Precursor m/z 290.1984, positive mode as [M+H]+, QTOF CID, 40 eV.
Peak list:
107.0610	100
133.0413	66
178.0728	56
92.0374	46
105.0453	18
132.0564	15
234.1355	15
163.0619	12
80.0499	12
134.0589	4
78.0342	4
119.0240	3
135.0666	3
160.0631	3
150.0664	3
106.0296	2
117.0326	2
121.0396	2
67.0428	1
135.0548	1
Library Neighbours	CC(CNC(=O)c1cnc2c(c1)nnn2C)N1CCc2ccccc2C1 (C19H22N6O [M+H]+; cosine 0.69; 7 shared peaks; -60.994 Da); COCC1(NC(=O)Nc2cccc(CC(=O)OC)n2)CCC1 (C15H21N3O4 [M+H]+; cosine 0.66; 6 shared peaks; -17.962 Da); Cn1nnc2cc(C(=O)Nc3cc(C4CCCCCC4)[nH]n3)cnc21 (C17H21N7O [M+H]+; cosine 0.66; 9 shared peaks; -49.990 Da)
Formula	C15H23N5O
Fragments	234.1355 C11H16N5O+; 178.0728 C7H8N5O+; 163.0619 C7H7N4O+; 80.0499 C5H6N+; 78.0342 C5H4N+
Rdbe	7
Smiles	CCC(C)N(C(=O)c1cnc2c(c1)nnn2C)C(C)CC
Name	N,N-bis(butan-2-yl)-3-methyl-3H-[1,2,3]triazolo[4,5-b]pyridine-6-carboxamide
